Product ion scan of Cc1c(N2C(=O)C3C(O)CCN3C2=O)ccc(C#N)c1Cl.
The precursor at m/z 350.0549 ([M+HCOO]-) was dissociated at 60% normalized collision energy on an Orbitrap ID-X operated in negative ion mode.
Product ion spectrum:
peak_list <- data.frame(productMz = c(41.998, 44.998, 51.024, 66.035, 129.046, 156.056, 165.022, 175.007, 191.001, 248.022, 286.038),
  i = c(35, 100, 4, 22, 4, 2, 17, 3, 17, 3, 2),
  assignment = c("CNO-", NA, "C4H3-", "C4H4N-", "C8H5N2-", NA, "C8H6ClN2-", "C9H4ClN2-", "C9H4ClN2O-", "C11H7ClN3O2-", "C14H9ClN3O2-"))
